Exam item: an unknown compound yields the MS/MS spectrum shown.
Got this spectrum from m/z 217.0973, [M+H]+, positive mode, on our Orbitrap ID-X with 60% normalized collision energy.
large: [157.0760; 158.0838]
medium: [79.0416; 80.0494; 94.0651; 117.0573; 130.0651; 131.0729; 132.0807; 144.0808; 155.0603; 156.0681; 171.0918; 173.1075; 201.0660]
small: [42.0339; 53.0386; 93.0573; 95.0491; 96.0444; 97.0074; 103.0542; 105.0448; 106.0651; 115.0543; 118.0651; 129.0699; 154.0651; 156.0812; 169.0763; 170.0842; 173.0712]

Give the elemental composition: C12H12N2O2. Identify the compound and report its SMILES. c1ccncc1-n1c(C)cc(C(=O)O)c1C.
